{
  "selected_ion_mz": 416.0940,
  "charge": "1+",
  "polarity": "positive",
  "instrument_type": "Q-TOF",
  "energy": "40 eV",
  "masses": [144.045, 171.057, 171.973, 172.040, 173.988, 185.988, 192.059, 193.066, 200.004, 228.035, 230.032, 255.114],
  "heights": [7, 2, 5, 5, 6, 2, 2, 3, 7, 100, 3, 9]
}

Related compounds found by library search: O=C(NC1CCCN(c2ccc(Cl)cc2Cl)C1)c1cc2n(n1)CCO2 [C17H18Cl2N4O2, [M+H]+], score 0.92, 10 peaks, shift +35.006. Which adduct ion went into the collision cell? [M+H]+. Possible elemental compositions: C25H10FN5O (-0.5 ppm), C17H19F6NS2 (+1.0 ppm), C21H19Cl2N3O2 (+3.1 ppm), C18H12F3N7S (+9.7 ppm); 223 CHNOPSFCl formulas within 10 ppm. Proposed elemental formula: C21H19Cl2N3O2. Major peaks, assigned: 228.035 C11H12Cl2N+; 200.004 C9H8Cl2N+; 144.045 C9H6NO+. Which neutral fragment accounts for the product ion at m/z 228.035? C10H8N2O2. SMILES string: O=C(NC1CCCN(c2ccc(Cl)cc2Cl)C1)c1cc2ccccc2c(=O)[nH]1. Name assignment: N-[1-(2,4-dichlorophenyl)piperidin-3-yl]-1-oxo-1,2-dihydroisoquinoline-3-carboxamide.
